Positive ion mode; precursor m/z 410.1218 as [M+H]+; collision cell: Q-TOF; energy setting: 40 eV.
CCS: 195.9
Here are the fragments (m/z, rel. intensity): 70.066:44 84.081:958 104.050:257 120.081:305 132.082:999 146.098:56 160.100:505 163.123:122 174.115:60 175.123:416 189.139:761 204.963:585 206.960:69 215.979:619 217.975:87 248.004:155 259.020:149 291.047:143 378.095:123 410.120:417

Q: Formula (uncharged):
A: C18H23N3O4S2
Q: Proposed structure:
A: COC(=O)c1sccc1S(=O)(=O)NCCN1CCN(c2ccccc2)CC1
